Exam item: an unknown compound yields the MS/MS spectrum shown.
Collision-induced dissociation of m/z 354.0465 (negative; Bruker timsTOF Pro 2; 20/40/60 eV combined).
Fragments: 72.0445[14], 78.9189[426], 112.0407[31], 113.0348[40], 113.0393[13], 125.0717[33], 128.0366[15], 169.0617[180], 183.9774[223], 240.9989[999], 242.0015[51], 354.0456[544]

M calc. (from [M-H]-): 354.0465 + 1.0073 = 355.0538 Da
The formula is C14H18BrN3O3 (+1.8 ppm, RDBE 7).
Annotated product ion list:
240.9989 C9H10BrN2O-, loss of C5H7NO2
183.9774 C7H7BrN-, loss of C7H10N2O3
169.0617 C7H9N2O3-, loss of C7H8BrN
125.0717 C6H9N2O-, loss of C8H8BrNO2
113.0348 C4H5N2O2-, loss of C10H12BrNO
112.0407 C5H6NO2-, loss of C9H11BrN2O
78.9189 Br-, loss of C14H17N3O3; bromide
Fragment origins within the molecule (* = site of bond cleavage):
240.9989 *NCC(=O)Nc1ccc(Br)c(C)c1
183.9774 *Nc1ccc(Br)c(C)c1
169.0617 *C(=O)CNC(=O)CNC(=O)CC
112.0407 *C(=O)CNC(=O)CC
The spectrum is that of N-[({[(4-bromo-3-methylphenyl)carbamoyl]methyl}carbamoyl)methyl]propanamide, C14H18BrN3O3, SMILES c1(NC(=O)CNC(=O)CNC(=O)CC)ccc(Br)c(C)c1.
